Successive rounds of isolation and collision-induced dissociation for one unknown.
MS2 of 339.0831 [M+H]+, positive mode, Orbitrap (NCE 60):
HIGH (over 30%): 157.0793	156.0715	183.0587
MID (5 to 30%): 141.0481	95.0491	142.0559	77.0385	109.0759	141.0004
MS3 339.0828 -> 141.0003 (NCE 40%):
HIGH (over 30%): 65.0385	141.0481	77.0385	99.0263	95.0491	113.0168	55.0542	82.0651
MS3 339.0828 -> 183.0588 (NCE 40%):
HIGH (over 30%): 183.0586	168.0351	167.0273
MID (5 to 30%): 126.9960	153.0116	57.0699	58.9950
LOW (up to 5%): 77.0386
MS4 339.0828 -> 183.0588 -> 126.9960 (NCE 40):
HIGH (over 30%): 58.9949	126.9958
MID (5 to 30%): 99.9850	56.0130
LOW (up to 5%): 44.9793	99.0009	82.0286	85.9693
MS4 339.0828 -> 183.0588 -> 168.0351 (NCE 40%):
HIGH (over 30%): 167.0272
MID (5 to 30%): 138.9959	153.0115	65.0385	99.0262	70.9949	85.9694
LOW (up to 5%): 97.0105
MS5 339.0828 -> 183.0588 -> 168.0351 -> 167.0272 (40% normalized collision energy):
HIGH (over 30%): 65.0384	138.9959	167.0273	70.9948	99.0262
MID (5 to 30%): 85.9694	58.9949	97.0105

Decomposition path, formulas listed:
C15H19N2O3S2+ -(C9H14N2OS)-> C6H5O2S+
C15H19N2O3S2+ -(C7H8O2S)-> C8H11N2OS+ -(C4H8)-> C4H3N2OS+
C15H19N2O3S2+ -(C7H8O2S)-> C8H11N2OS+ -(CH3)-> C7H8N2OS+ -(H)-> C7H7N2OS+
Composition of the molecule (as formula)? C15H18N2O3S2. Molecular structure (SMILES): c1ccccc1S(=O)(=O)CC(=O)Nc1nc(C(C)(C)C)cs1.
